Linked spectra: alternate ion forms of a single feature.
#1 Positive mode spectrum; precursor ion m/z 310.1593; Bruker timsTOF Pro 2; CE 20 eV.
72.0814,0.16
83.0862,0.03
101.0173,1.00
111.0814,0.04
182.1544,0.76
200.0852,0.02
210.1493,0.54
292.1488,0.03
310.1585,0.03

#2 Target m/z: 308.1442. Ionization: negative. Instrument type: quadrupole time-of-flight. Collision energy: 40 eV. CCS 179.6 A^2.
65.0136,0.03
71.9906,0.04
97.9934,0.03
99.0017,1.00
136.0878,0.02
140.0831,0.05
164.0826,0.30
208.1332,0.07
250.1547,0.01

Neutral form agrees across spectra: 309.1520 from 310.1593 as [M+H]+, 309.1515 from 308.1442 as [M-H]-.
1. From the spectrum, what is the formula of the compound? C15H23N3O2S
2. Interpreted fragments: from the [M-H]- precursor, 208.1332 C12H18NO2-; 99.0017 C3H3N2S-
3. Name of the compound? 2-(cyclohexylformamido)-3-methyl-N-(1,3-thiazol-2-yl)butanamide
4. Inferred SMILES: CC(C)C(NC(=O)C1CCCCC1)C(=O)Nc1nccs1
